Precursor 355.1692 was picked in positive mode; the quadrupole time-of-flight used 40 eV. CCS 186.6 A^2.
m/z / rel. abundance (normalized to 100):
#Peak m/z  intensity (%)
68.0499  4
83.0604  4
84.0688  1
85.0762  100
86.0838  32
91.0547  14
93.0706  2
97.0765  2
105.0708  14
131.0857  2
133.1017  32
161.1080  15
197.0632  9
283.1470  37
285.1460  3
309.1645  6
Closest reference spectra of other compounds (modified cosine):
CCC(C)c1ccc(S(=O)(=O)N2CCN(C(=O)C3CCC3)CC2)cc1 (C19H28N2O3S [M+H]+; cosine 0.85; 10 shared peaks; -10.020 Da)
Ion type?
[M+H]+
Based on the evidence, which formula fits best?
C17H26N2O4S
Major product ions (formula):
309.1645 C16H25N2O2S+, 283.1470 C14H23N2O2S+, 197.0632 C10H13O2S+, 133.1017 C10H13+, 105.0708 C8H9+, 91.0547 C7H7+, 86.0838 C4H10N2+, 85.0762 C4H9N2+
What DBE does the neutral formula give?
6
Groups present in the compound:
amide; alcohol; sulfonamide; benzene ring; piperazine
Identify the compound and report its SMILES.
CCC(C)c1ccc(S(=O)(=O)N2CCN(C(=O)C(C)O)CC2)cc1
